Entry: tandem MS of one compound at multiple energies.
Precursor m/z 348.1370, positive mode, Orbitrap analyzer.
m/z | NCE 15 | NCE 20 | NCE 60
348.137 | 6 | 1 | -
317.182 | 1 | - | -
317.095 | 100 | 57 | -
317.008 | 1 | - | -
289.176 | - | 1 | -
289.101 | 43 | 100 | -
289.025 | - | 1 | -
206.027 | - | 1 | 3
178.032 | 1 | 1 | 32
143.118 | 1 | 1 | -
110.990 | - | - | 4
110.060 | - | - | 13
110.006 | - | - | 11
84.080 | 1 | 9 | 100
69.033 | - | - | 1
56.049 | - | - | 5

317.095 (C16H17N2O3S+) rules the low-energy spectrum, and 84.080 (C5H10N+) rules the high-energy one.
{"adduct": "[M+H]+", "formula": "C17H21N3O3S", "smiles": "CNC(=O)C1CCCCN1C(=O)Cc1nc(-c2ccsc2)oc1C"}
